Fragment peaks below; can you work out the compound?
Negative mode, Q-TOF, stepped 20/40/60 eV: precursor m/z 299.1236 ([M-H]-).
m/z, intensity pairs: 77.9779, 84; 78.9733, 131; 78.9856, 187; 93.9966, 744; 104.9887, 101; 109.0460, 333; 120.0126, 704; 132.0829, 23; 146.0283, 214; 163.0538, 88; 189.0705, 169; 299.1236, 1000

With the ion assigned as [M-H]-, the free molecule has mass 299.1236 + 1.0073 = 300.1309.
Elemental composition C14H21FN2O2S (+0.3 ppm, RDBE 5), picked from 37 formulas within 10 ppm.
Proposed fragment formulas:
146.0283 C5H8NO2S-, loss of C9H12FN
120.0126 C3H6NO2S-, loss of C11H14FN
109.0460 C7H6F-, loss of C7H14N2O2S
93.9966 CH4NO2S-, loss of C13H16FN
78.9856 CH3O2S-, loss of C13H17FN2
The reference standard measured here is N-(3-{[1-(2-fluorophenyl)propan-2-yl]amino}cyclobutyl)methanesulfonamide, C14H21FN2O2S, CC(Cc1ccccc1F)NC1CC(NS(C)(=O)=O)C1.
